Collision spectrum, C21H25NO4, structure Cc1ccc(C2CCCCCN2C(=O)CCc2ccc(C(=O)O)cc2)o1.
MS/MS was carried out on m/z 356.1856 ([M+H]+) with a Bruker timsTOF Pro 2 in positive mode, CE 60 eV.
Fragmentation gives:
**above 30% of base peak** 77.0391; 79.0546; 91.0546; 95.0496; 103.0548; 105.0707; 131.0502
**5-30%** 81.0701; 84.0814; 93.0705; 98.0970; 107.0499; 109.0655; 121.0658; 121.1021; 135.0449
Ion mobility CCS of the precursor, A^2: 188.0
